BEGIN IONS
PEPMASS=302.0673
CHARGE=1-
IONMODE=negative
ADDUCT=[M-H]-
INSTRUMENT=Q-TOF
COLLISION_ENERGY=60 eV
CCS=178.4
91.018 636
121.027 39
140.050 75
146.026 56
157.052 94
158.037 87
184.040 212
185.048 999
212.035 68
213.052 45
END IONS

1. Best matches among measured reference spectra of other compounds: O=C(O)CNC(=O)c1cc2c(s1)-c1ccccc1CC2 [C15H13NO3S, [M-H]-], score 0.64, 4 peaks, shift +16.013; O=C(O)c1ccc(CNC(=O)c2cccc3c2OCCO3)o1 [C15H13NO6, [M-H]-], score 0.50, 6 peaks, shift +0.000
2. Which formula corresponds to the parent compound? C15H13NO6
3. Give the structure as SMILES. OC(=O)c1cc(CNC(=O)c2cccc3c2OCO3)oc1C
